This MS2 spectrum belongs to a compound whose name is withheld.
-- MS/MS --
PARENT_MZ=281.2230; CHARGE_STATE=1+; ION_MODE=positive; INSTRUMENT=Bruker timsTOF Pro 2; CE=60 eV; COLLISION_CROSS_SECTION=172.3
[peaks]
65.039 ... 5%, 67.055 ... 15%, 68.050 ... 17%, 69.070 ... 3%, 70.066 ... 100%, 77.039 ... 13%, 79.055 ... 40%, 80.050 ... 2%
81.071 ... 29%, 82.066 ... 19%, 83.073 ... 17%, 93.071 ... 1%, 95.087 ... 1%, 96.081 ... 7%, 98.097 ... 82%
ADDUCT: [M+H]+
FORMULA: C16H28N2O2
SMILES: CN(CC1(O)CCC1)C(=O)NCC1(C2CCC2)CCC1
NAME: 1-({[1,1'-bi(cyclobutane)]-1-yl}methyl)-3-[(1-hydroxycyclobutyl)methyl]-3-methylurea
